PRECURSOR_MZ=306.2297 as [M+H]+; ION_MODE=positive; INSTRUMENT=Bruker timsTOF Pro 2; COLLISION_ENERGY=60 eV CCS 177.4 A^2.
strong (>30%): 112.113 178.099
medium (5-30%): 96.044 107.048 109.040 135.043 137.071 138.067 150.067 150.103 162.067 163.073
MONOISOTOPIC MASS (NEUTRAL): 305.2216
Report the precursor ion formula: C16H28N5O+
Ion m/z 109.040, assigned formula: C5H5N2O+
For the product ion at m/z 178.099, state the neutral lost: C7H16N2
Formula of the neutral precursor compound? C16H27N5O
SMILES: COc1ccnc(N2CCN(CCN3CCCCC3)CC2)n1
Which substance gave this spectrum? 4-methoxy-2-{4-[2-(piperidin-1-yl)ethyl]piperazin-1-yl}pyrimidine
